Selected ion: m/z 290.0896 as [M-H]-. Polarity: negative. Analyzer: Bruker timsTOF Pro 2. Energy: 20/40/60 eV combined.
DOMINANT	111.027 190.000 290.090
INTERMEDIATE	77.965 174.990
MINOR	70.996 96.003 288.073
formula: C12H21NO3S2
smiles: CCC(C)C(O)CNS(=O)(=O)c1cc(C)c(C)s1
